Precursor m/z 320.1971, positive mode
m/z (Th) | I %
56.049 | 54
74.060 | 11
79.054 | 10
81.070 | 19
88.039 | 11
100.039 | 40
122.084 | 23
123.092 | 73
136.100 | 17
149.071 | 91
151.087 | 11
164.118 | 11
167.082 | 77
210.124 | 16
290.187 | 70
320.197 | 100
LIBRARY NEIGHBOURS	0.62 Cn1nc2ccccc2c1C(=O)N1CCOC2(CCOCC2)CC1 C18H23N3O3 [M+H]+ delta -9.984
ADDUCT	[M+H]+
CANDIDATE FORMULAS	C17H25N3O3 (+0.7 ppm), C15H27F2N3S (+1.4 ppm), C10H25N9OS (-1.4 ppm), C15H30NO4P (-4.5 ppm), C12H25F4N3O2 (+4.8 ppm); 8 CHNOPSFCl formulas within 5 ppm
FORMULA	C17H25N3O3
SMILES	O=C(c1cnc2n1CCCC2)N1CCOC2(CCOCC2)CC1
INSTRUMENT	Orbitrap ID-X
COLLISION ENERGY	60% (normalized)
